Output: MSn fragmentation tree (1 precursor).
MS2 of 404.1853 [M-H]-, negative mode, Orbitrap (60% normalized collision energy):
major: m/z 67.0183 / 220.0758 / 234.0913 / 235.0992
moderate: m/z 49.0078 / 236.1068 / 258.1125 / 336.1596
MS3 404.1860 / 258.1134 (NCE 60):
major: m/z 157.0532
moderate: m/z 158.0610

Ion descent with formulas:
C25H26NO4-, minus C10H10O gives C15H16NO3-
{"formula": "C25H27NO4", "smiles": "CCCCOC(=O)C1=C(C)NC2=C(C(=O)CC(c3ccccc3)C2)C1c1ccco1"}
